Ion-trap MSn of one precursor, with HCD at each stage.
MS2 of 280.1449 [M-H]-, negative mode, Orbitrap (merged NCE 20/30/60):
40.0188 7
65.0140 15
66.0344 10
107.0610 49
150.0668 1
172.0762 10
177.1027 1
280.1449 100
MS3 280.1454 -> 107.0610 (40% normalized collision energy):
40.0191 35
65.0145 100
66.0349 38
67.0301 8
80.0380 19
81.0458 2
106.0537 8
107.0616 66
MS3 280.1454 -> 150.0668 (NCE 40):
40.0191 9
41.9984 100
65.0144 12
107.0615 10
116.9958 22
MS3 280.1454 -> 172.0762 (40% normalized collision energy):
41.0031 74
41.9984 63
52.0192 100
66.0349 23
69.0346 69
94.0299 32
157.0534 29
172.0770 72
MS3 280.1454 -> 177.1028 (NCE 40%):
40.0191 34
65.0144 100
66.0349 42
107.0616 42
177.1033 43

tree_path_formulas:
C17H18N3O- -(C11H11NO)-> C6H7N2-
C17H18N3O- -(C10H10)-> C7H8N3O-
C17H18N3O- -(C6H8N2)-> C11H10NO-
formula: C17H19N3O
smiles: O=C(NC(c1ccccc1)C1CC1)c1cc(C2CC2)[nH]n1
